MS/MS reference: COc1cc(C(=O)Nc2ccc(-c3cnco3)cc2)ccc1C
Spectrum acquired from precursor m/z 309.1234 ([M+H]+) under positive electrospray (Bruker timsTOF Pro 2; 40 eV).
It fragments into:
159.0560 3 "C9H7N2O+"
149.0608 100 "C9H9O2+"
121.0653 30 "C8H9O+"
106.0421 3 "C7H6O+"
93.0703 2 "C7H9+"
91.0548 27 "C7H7+"
77.0395 5 "C6H5+"
